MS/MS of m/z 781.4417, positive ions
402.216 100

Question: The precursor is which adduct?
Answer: [2M+Na]+
Question: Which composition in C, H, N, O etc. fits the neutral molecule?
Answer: C23H29N3O2
Question: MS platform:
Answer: Bruker timsTOF Pro 2
Question: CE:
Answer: stepped 20/40/60 eV
Question: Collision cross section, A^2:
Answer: 277.5
